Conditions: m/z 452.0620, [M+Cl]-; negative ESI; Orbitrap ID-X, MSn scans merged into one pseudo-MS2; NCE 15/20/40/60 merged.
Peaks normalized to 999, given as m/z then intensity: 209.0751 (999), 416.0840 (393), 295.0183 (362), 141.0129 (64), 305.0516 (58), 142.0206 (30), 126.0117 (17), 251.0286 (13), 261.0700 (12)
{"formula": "C20H20ClN3O3S", "fragments": "416.0840 C20H19ClN3O3S-, 209.0751 C10H13N2OS-, 141.0129 C5H5N2OS-", "smiles": "CNC(=S)N(Cc1ccc(OC)cc1)C1CC(=O)N(c2ccc(Cl)cc2)C1=O"}
